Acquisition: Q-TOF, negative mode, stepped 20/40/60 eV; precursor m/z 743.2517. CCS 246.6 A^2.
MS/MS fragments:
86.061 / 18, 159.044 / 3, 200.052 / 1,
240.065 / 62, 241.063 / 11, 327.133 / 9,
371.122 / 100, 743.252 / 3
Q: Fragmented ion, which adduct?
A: [2M-H]-
Q: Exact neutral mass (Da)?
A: 372.1297
Q: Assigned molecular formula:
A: C17H19F3N2O4
Q: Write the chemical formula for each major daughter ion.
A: 371.122 C17H18F3N2O4-, 240.065 C12H9F3NO-, 86.061 C4H8NO-
Q: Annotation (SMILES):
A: CC(C)(C(=O)O)C(=O)NC1CC(=O)N(Cc2ccccc2C(F)(F)F)C1
